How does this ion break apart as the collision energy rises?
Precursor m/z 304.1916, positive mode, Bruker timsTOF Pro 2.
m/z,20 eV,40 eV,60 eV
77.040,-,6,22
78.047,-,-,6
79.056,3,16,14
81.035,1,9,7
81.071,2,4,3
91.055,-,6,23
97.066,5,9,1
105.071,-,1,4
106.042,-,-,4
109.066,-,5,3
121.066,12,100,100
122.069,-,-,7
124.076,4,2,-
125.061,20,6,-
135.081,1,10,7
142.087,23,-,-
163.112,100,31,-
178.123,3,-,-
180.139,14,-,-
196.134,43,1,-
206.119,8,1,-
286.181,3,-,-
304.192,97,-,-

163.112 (C11H15O+) dominates at low energy and 121.066 (C8H9O+) at high energy.
Adduct	[M+H]+
Fragments	196.134 C11H18NO2+; 180.139 C11H18NO+; 163.112 C11H15O+; 142.087 C7H12NO2+; 135.081 C9H11O+; 125.061 C7H9O2+; 121.066 C8H9O+; 91.055 C7H7+
Formula	C18H25NO3
Smiles	C1(C(=O)NCC(C)(C)c2ccc(OC)cc2)CC2CCC1O2
